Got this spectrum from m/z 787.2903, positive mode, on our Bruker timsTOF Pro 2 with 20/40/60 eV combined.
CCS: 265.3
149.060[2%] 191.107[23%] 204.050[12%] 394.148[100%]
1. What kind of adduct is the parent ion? [2M+H]+
2. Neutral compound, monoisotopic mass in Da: 393.1413
3. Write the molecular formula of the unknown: C18H18F3N5O2
4. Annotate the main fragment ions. 394.148 C18H19F3N5O2+; 204.050 C6H5F3N5+; 191.107 C12H15O2+
5. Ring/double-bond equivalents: 11
6. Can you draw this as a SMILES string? CC(C)C(Nc1ccc2nnc(C(F)(F)F)n2n1)c1ccc2c(c1)OCCO2
